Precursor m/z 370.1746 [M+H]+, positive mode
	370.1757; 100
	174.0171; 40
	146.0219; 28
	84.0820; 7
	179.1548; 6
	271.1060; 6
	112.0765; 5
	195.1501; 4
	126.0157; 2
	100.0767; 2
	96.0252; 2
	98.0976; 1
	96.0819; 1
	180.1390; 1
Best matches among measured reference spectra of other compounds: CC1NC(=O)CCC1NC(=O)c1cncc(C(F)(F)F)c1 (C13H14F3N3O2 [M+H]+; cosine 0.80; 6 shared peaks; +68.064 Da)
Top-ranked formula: C18H22F3N3O2
Anyone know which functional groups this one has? amide; lactam; pyridine; piperidine; trifluoromethyl
SMILES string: O=C1CCCCN1CC1CCN(C(=O)c2ccc(C(F)(F)F)nc2)CC1
Compound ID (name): 1-({1-[6-(trifluoromethyl)pyridine-3-carbonyl]piperidin-4-yl}methyl)piperidin-2-one
Instrument: Bruker timsTOF Pro 2
Which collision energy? stepped 20/40/60 eV
Collision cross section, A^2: 184.9
